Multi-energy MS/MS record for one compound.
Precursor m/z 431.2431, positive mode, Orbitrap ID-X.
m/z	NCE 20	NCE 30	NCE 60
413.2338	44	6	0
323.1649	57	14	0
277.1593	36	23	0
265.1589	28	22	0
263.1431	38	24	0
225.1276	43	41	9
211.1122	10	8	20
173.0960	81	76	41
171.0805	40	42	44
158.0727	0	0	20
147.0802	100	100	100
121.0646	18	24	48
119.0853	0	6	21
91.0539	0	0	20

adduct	[M+H]+
fragments	413.2338 C25H33O5+, 323.1649 C21H23O3+, 277.1593 C20H21O+, 265.1589 C19H21O+, 263.1431 C19H19O+, 225.1276 C16H17O+, 211.1122 C15H15O+, 173.0960 C12H13O+
formula	C25H34O6
smiles	CCCC1OC2CC3C4CCC5=CC(=O)C=CC5(C)C4C(O)CC3(C)C2(C(=O)CO)O1
name	budesonide
